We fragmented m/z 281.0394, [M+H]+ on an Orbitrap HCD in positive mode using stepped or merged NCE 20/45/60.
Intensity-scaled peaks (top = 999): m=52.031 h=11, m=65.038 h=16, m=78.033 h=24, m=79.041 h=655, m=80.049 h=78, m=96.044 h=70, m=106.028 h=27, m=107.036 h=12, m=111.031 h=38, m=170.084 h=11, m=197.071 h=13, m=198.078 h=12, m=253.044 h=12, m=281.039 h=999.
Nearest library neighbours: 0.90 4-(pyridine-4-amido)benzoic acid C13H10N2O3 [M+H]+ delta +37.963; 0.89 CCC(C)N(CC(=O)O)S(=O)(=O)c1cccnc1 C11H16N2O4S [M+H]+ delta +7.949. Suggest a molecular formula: C12H9FN2O3S. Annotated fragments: 80.049 C5H6N+; 79.041 C5H5N+. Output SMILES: O=C(Nc1ccc(S(=O)(=O)F)cc1)c1ccncc1.
